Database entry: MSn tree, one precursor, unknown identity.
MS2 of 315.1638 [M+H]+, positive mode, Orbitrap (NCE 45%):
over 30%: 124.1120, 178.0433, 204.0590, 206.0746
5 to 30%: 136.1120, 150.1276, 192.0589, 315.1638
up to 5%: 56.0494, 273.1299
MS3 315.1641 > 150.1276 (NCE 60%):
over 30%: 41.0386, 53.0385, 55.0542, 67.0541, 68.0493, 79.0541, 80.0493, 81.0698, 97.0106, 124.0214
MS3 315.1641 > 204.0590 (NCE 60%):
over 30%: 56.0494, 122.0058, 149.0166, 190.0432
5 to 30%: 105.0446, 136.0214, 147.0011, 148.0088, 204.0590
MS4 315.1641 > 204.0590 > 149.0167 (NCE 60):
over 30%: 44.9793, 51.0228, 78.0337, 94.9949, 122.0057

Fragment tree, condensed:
C17H23N4S+ -(C7H7N3S)-> C10H16N+
C17H23N4S+ -(C7H13N)-> C10H10N3S+ -(C3H5N)-> C7H5N2S+
{"formula": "C17H22N4S", "smiles": "Cc1csc2c(N3CC(N4CC5CCCC5C4)C3)ncnc12"}
